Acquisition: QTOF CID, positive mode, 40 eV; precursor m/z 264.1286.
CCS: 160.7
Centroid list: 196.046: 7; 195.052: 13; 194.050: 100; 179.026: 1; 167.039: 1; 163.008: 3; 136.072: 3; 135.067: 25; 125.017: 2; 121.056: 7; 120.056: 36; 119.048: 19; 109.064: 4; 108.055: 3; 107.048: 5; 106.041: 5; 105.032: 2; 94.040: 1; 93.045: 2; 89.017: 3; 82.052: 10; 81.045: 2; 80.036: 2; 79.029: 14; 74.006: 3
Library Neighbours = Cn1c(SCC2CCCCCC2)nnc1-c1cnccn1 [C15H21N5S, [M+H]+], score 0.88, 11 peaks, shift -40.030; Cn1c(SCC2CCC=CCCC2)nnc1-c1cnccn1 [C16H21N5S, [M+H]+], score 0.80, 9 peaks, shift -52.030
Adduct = [M+H]+
Formula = C12H17N5S
Precursor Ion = C12H18N5S+
Smiles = CCC(CC)Sc1nnc(-c2cnccn2)n1C
